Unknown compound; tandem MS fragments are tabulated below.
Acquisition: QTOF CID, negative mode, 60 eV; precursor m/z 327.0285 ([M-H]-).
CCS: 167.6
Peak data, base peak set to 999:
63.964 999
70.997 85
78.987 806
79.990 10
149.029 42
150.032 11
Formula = C13H13FN2O3S2
Smiles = Cc1ncsc1C(=O)Nc1ccc(F)cc1CS(C)(=O)=O
